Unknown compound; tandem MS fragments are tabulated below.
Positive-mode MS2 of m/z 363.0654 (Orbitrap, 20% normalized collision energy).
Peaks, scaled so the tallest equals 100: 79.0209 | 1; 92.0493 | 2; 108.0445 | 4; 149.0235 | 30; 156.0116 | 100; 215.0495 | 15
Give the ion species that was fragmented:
[M+H]+
State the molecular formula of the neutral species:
C16H14N2O6S
Which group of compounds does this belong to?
Anilides
Suggested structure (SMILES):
CC(=O)NS(=O)(=O)c1ccc(NC(=O)c2ccccc2C(=O)O)cc1
Annotated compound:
Phthalylsulfacetamide
